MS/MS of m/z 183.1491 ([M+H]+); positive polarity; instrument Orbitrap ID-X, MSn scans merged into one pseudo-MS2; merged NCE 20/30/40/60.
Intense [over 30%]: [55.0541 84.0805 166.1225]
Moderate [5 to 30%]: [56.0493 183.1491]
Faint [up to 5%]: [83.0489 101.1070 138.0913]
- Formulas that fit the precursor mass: C10H18N2O (-0.5 ppm)
- Anyone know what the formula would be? C10H18N2O
- Which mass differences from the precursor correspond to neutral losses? H3N (ammonia) to 166.1225
- Indicative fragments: 84.0805 = tetrahydropyridinium (piperidine type)
- Annotated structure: NC1CCCN(C(=O)C2CCC2)C1
